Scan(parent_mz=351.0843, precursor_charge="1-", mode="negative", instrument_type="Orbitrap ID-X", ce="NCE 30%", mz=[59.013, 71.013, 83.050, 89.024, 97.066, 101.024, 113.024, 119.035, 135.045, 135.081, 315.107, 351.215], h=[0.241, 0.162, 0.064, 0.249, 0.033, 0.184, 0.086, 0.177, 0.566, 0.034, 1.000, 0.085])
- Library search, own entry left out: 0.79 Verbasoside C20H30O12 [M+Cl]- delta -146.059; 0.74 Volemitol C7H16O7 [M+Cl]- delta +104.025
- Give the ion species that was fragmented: [M+Cl]-
- What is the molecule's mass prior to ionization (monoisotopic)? 316.1158
- Neutral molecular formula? C14H20O8
- Identify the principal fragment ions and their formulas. 315.107 C14H19O8-; 135.045 C8H7O2-; 101.024 C4H5O3-; 89.024 C3H5O3-; 59.013 C2H3O2-
- Pathway, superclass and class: Shikimates and Phenylpropanoids > Phenylethanoids (C6-C2)
- Annotated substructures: phenol, alcohol, glycoside, benzene ring
- Deduced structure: OCC1OC(OCCc2ccc(O)c(O)c2)C(O)C(O)C1O
- Proper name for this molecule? dopaol beta-D-glucoside
